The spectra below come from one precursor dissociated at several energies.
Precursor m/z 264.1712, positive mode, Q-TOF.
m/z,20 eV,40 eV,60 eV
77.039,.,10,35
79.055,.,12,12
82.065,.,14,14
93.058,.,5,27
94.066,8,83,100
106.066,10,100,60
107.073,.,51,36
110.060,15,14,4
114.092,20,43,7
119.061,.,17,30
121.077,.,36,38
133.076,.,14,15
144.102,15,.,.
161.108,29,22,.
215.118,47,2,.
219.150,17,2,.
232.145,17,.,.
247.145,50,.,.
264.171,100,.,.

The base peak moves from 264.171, C14H22N3O2+, at the lowest energy to 94.066, C6H8N+, at the highest.
Question: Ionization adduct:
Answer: [M+H]+
Question: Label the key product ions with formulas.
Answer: 247.145 C14H19N2O2+, 232.145 C13H18N3O+, 219.150 C13H19N2O+, 215.118 C13H15N2O+, 161.108 C10H13N2+, 144.102 C7H14NO2+, 133.076 C8H9N2+, 121.077 C7H9N2+
Question: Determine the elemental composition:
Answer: C14H21N3O2
Question: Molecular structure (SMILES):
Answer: COCC1(C(N)=O)CCCN1Cc1ccncc1C
